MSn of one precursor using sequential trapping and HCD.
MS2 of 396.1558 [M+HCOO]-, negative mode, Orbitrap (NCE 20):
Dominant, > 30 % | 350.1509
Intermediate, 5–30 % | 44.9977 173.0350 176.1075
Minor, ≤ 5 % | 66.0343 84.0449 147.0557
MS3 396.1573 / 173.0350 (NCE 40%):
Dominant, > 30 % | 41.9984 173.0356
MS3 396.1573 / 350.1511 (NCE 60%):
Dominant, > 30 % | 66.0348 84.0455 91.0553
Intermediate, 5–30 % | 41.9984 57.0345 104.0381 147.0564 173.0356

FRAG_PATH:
C21H22N3O5-, minus C12H17NO3 gives C9H5N2O2-
C21H22N3O5-, minus CH2O2 gives C20H20N3O3-
Composition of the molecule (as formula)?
C20H21N3O3
Top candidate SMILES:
Cc1nc2cc(NC(=O)N3CCOC(Cc4ccccc4)C3)ccc2o1
